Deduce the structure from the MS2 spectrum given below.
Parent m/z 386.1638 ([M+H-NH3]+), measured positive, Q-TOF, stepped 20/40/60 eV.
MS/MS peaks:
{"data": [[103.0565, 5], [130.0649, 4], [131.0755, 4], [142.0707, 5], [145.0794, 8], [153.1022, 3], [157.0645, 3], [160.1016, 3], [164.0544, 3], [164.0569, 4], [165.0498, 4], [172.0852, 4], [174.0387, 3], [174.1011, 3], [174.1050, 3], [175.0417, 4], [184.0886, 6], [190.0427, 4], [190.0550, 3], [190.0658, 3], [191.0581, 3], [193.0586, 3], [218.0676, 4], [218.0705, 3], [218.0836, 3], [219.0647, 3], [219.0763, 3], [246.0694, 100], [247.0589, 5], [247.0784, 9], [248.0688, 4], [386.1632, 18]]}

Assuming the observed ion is [M+H-NH3]+, M is 386.1638 + 16.0193 = 402.1831 Da.
Tolerance 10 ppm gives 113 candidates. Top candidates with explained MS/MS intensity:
C14H27ClN10S +0.3 ppm, 91%
C17H28FN4O4P -0.4 ppm, 91%
C19H26N6O2S -1.8 ppm, 100%
C10H28FN10O2PS -2.1 ppm, 90%
On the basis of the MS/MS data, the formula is C19H26N6O2S (-1.8 ppm; 10 rings and double bonds).
Can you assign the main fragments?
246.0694 C12H12N3OS+, loss of C7H12N2O
190.0427 C9H8N3S+, loss of C10H16N2O2
165.0498 C8H9N2S+, loss of C11H15N3O2
160.1016 C7H16N2S+, loss of C12H8N3O2
131.0755 C6H13NS+, loss of C13H11N4O2
Putative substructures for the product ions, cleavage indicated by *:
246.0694 *C(=O)CSc1nncn1-c1ccccc1CC
Conclusion: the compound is CCc1ccccc1-n1cnnc1SCC(=O)N1CCCC(CNC(N)=O)C1, formula C19H26N6O2S.
